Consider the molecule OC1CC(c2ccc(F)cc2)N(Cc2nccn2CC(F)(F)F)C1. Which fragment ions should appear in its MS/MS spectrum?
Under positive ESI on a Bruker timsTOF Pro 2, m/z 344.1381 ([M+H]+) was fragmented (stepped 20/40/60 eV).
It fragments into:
109.045 68 C7H6F+
147.061 26
149.077 15 C10H10F+
163.048 41
176.088 29
194.098 100 C11H13FNO+
222.085 10 C8H11F3N3O+
344.139 47 C16H18F4N3O+
